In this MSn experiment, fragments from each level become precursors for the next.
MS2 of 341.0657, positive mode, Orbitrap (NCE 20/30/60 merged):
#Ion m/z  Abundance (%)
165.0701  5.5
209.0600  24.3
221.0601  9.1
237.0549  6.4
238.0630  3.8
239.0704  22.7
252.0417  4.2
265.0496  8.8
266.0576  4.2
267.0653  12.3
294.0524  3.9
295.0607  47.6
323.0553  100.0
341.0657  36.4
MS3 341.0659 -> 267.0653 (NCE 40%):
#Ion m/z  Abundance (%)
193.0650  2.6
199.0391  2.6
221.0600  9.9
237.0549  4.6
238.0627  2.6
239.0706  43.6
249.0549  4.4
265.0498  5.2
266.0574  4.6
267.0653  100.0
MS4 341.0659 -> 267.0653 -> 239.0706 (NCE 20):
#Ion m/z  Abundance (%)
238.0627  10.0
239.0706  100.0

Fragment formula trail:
C18H13O7+ -(C2H2O3)-> C16H11O4+ -(CO)-> C15H11O3+
{"adduct": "[M+H]+", "formula": "C18H12O7", "class": "1-benzopyrans", "name": "Austocystin I", "smiles": "COc1c2c(cc3oc4cccc(O)c4c(=O)c13)OC1OC=CC21O"}
